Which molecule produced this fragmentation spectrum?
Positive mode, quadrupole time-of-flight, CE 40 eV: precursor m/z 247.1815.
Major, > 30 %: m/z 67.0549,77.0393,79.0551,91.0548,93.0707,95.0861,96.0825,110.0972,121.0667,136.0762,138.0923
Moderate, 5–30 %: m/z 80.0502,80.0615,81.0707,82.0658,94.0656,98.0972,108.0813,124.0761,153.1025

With [M+H]+ as the ion type, we get M = 247.1815 - 1.0073 = 246.1742.
Filtering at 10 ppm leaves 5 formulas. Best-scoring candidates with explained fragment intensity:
C12H23FN2O2 -0.5 ppm, 40%
C15H22N2O +4.1 ppm, 100%
C12H26N2OS -9.6 ppm, 36%
The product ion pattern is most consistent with C15H22N2O (mass error +4.1 ppm, RDBE 6).
Observed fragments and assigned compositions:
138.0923 C8H12NO+, loss of C7H11N
136.0762 C8H10NO+, loss of C7H13N
121.0667 C8H9O+, loss of C7H14N2
95.0861 C7H11+, loss of C8H12N2O
93.0707 C7H9+, loss of C8H14N2O
91.0548 C7H7+, loss of C8H16N2O
79.0551 C6H7+, loss of C9H16N2O
77.0393 C6H5+, loss of C9H18N2O
67.0549 C5H7+, loss of C10H16N2O
So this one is (1-{spiro[2.2]pentan-1-yl}ethyl)[(4,5,6,7-tetrahydro-1,2-benzoxazol-3-yl)methyl]amine, C15H22N2O, with SMILES CC(NCc1noc2c1CCCC2)C1CC12CC2.
